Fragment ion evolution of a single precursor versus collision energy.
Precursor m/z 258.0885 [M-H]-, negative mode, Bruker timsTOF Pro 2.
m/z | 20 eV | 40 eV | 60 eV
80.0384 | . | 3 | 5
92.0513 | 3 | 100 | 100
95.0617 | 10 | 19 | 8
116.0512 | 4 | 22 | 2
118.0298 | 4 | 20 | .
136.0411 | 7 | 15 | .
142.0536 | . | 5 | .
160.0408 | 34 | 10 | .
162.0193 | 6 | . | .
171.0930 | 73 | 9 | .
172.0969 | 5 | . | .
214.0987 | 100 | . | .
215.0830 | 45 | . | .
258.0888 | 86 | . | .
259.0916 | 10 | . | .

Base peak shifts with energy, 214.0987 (C12H12N3O-) first, then 92.0513 (C6H6N-) at the top of the ramp.
Propose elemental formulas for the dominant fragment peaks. 214.0987 C12H12N3O-, 136.0411 C7H6NO2-, 118.0298 C7H4NO-, 95.0617 C5H7N2-, 92.0513 C6H6N-
Provide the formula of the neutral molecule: C13H13N3O3
Suggested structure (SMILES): CCc1cc(C(=O)Nc2ccc(C(=O)O)cc2)n[nH]1
